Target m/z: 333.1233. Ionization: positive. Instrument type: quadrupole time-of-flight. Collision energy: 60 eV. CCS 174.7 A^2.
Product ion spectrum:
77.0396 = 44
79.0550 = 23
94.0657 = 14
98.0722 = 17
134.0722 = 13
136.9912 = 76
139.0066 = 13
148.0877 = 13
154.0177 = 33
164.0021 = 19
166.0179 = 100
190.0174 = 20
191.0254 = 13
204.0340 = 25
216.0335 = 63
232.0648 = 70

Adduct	[M+H]+
Formula	C15H17ClN6O
Smiles	c1(CC2(O)CCCN(c3ncc(C#N)cc3Cl)C2)nncn1C
